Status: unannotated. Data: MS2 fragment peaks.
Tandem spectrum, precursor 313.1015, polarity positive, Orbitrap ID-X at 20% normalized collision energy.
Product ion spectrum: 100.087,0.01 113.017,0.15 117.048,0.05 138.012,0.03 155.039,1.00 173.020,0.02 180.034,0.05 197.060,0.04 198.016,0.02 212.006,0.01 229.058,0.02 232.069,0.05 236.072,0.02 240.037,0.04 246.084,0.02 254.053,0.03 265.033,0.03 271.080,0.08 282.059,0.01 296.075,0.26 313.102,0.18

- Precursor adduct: [M+H]+
- Top-ranked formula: C10H16N8S2
- What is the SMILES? CN=C(NC#N)NCCSCc1csc(N=C(N)N)n1
- Which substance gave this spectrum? Tiotidine
